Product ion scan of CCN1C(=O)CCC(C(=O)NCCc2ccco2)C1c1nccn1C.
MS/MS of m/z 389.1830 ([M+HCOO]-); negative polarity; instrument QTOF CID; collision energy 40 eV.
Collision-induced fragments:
70.0302:52[C3H4NO-] 112.0397:770[C5H6NO2-] 135.0918:253[C8H11N2-] 161.0720:111[C9H9N2O-] 164.0718:192[C9H10NO2-] 178.0986:319[C9H12N3O-] 206.0827:736[C11H12NO3-] 206.1298:114[C11H16N3O-] 232.1087:69[C12H14N3O2-] 272.1408:999[C15H18N3O2-] 315.1450:33[C16H19N4O3-] 343.1788:225[C18H23N4O3-]
